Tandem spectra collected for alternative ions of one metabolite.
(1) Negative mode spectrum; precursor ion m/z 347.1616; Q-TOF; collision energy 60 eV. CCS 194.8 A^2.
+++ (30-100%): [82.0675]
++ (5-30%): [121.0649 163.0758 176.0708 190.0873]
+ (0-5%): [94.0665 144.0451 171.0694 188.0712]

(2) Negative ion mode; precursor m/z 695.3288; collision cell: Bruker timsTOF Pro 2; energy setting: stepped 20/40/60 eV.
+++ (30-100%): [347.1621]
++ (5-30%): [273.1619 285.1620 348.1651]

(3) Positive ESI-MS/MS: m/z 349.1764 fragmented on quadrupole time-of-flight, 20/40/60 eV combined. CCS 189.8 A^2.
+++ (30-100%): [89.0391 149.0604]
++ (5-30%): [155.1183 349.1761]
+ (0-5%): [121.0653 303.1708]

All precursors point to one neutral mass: 348.1689 from 347.1616 as [M-H]-, 348.1680 from 695.3288 as [2M-H]-, 348.1691 from 349.1764 as [M+H]+.
{"formula": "C18H24N2O5", "fragments": "from the [M+H]+ precursor, 155.1183 C8H15N2O+, 149.0604 C9H9O2+, 121.0653 C8H9O+, 89.0391 C7H5+", "smiles": "COCc1ccc(C(=O)N2CCN(C3(C(=O)O)CCOC3)CC2)cc1"}
